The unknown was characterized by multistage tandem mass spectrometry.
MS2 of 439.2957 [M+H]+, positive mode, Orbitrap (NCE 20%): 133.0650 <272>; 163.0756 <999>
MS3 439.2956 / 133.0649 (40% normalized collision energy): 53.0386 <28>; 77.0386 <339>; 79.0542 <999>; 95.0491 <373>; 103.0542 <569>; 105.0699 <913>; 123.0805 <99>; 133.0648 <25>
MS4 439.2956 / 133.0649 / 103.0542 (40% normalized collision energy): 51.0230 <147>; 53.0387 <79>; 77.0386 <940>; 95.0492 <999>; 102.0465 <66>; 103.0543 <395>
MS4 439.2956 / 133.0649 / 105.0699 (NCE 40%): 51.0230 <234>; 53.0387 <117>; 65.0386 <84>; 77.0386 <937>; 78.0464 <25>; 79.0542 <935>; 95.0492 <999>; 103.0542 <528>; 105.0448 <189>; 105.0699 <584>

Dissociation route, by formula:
C27H39N2O3+, minus C18H30N2O2 gives C9H9O+, minus CH2O gives C8H7+
C27H39N2O3+, minus C18H30N2O2 gives C9H9O+, minus CO gives C8H9+
Formula	C27H38N2O3
Smiles	CCCC(N(NC(=O)c1cccc(OC)c1CC)C(=O)c1cc(C)cc(C)c1)C(C)(C)C
Name	Veledimex
